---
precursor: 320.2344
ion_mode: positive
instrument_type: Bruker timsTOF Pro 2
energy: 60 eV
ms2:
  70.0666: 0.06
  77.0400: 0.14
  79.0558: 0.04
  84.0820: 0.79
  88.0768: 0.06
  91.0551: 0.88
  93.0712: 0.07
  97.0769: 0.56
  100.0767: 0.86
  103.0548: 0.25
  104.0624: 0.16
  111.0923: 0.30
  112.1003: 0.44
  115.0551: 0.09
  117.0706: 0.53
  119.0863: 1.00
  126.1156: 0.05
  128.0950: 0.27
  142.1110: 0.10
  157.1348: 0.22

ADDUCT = [M+H]+
CANDIDATE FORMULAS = C16H34NO3P (-1.6 ppm), C17H34ClNO2 (-2.1 ppm), C18H29N3O2 (+3.6 ppm), C15H33N3O2S (-7.0 ppm); 10 CHNOPSFCl formulas within 10 ppm
FORMULA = C18H29N3O2
PRECURSOR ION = C18H30N3O2+
GROUPS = amide, alcohol, tertiary amine, benzene ring, piperazine
SMILES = Cc1ccccc1C(C)NC(=O)C(C)N1CCN(CCO)CC1
